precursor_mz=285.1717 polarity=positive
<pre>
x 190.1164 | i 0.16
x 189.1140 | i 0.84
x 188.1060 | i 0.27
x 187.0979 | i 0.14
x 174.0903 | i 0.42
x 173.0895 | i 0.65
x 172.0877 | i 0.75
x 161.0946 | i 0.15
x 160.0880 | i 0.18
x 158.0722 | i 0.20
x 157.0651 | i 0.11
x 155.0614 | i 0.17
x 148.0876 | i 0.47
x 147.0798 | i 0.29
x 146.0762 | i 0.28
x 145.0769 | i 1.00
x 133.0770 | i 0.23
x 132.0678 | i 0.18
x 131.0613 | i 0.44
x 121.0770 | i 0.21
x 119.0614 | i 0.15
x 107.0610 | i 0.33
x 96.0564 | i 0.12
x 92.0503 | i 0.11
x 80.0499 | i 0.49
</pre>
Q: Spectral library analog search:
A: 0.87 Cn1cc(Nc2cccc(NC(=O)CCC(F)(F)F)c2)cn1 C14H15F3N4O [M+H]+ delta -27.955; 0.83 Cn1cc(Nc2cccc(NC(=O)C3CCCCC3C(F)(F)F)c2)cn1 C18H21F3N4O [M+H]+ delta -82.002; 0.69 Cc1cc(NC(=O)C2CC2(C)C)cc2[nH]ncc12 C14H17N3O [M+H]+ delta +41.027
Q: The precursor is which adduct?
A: [M+H]+
Q: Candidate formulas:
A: C16H20N4O (+2.5 ppm), C16H28S2 (+4.2 ppm), C9H17FN10 (+7.9 ppm), C13H24N4OS (-9.4 ppm); 16 CHNOPSFCl formulas within 10 ppm
Q: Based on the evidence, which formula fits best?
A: C16H20N4O
Q: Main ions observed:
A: 189.1140 C10H13N4+, 172.0877 C10H10N3+, 145.0769 C9H9N2+, 131.0613 C8H7N2+, 80.0499 C5H6N+
Q: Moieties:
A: amide; aniline nitrogen; benzene ring; pyrazole
Q: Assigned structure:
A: Cn1cc(Nc2cccc(NC(=O)CC3CCC3)c2)cn1
Q: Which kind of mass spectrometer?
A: Bruker timsTOF Pro 2
Q: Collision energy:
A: 40 eV
Q: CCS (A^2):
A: 176.3
